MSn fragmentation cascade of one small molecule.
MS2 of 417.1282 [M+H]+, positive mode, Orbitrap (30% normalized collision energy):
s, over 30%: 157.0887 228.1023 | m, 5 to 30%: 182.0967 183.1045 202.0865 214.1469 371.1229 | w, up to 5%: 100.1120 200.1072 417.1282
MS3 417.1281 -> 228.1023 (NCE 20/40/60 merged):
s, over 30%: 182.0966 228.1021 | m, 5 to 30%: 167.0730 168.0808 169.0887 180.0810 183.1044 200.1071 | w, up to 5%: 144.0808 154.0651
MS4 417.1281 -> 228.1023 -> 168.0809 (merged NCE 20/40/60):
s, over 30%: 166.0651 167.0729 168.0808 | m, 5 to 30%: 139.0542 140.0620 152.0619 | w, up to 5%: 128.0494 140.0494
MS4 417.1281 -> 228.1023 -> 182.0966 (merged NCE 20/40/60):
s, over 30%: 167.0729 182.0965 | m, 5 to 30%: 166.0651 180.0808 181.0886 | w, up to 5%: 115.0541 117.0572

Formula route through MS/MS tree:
C21H22FN2O4S+ -(C7H8FNO2S)-> C14H14NO2+ -(C2H4O2)-> C12H10N+
C21H22FN2O4S+ -(C7H8FNO2S)-> C14H14NO2+ -(CH2O2)-> C13H12N+
FORMULA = C21H21FN2O4S
SMILES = CN(C1CCc2c(CC(=O)O)c3ccccc3n2C1)S(=O)(=O)c1ccc(F)cc1
